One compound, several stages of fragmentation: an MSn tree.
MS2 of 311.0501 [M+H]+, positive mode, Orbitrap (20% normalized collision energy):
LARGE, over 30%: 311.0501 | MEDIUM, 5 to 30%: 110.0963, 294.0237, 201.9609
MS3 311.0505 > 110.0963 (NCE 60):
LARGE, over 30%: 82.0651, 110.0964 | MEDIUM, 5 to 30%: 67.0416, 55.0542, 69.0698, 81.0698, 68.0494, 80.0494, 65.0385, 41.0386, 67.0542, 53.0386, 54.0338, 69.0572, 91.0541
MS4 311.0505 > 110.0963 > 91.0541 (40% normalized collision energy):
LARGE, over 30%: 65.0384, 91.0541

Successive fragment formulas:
C12H16BrN4O+ -(C5H4BrN3O)-> C7H12N+ -(H5N)-> C7H7+
Formula: C12H15BrN4O
Smiles: n1cc(Br)cnc1C(=O)NC12CCCC1NCC2
